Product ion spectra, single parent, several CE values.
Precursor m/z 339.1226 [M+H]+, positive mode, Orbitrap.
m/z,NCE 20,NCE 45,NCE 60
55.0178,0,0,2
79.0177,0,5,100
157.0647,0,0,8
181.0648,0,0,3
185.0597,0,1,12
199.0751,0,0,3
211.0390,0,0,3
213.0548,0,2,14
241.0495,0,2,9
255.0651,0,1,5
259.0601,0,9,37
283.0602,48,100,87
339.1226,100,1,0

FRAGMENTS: 283.0602 C16H11O5+, 213.0548 C13H9O3+, 185.0597 C12H9O2+
FORMULA: C20H18O5
SMILES: CC(C)=CCc1c(O)cc(O)c2c(=O)c(-c3ccc(O)cc3)coc12
NAME: Lupiwighteone
REPORTED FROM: Glycyrrhiza uralensis, Vigna angularis, Glycyrrhiza inflata, Glycyrrhiza glabra, among others
